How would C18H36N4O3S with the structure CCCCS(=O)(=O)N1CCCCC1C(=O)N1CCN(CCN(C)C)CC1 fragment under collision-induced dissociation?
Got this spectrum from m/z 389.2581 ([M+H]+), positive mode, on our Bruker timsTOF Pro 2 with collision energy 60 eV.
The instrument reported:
peak_mz = np.array([204.106,148.043,113.108,112.100,98.060,97.076,84.081,72.081,70.065])
intensity = np.array([0.14,0.07,0.05,0.05,0.03,0.02,1.00,0.41,0.05])
assignment = ["C9H18NO2S+","C5H10NO2S+","C6H13N2+","C6H12N2+","C5H8NO+","C5H9N2+","C5H10N+","C4H10N+","C4H8N+"]
